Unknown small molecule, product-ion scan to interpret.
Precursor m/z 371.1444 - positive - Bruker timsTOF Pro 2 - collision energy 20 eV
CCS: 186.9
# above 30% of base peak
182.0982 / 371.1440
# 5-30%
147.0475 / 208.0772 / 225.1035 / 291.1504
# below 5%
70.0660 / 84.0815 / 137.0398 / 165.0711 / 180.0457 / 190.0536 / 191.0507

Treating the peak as [M+H]+ leaves a neutral of 371.1444 - 1.0073 = 370.1371 Da.
Formula: C17H23FN2O4S, +2.3 ppm, RDBE 7 (one of 102 candidates at 10 ppm).
Working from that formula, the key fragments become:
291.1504 C16H20FN2O2+, loss of CH4O2S
225.1035 C11H14FN2O2+, loss of C6H10O2S
208.0772 C11H11FNO2+, loss of C6H13NO2S
191.0507 C11H8FO2+, loss of C6H16N2O2S
182.0982 C10H13FNO+, loss of C7H11NO3S
180.0457 C9H7FNO2+, loss of C8H17NO2S
147.0475 C6H11O2S+, loss of C11H13FN2O2
The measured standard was 3-(3-fluorophenoxy)-N-{[1-(methanesulfonylmethyl)cyclopropyl]methyl}pyrrolidine-1-carboxamide (C17H23FN2O4S), SMILES CS(=O)(=O)CC1(CNC(=O)N2CCC(Oc3cccc(F)c3)C2)CC1.
Caveat: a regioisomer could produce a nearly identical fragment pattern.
